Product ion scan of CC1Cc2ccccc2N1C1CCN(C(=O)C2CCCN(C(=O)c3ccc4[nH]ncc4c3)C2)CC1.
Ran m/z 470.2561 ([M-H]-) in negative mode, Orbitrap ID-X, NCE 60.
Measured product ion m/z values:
abundant (above 30% of base peak): 226.0979 [C13H12N3O-]
less abundant (5-30%): 116.0376 [C7H4N2-] / 172.0510 [C9H6N3O-] / 186.0666 [C10H8N3O-] / 337.1665 [C19H21N4O2-]
low abundance (below 5%): 116.0500 [C8H6N-] / 117.0453 [C7H5N2-] / 144.0323 / 147.0558 [C8H7N2O-] / 186.1284 [C13H16N-] / 207.0920 [C14H11N2-] / 212.0822 [C12H10N3O-] / 254.0929 [C14H12N3O2-] / 271.1194 [C14H15N4O2-] / 283.1193 [C15H15N4O2-] / 470.2556 [C28H32N5O2-]
